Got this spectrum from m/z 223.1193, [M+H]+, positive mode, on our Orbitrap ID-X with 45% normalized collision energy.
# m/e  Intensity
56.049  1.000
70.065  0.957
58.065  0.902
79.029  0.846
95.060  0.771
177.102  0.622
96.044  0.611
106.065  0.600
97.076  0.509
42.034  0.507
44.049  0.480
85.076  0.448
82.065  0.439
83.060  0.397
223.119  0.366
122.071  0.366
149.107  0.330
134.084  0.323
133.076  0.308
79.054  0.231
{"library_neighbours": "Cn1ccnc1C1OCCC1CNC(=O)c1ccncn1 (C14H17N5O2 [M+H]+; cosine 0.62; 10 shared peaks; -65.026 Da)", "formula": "C10H14N4O2", "fragments": "70.065 C4H8N+, 58.065 C3H8N+, 56.049 C3H6N+", "smiles": "CN1CCN(c2ccc(C(=O)O)nn2)CC1", "name": "6-(4-methylpiperazin-1-yl)pyridazine-3-carboxylic acid"}
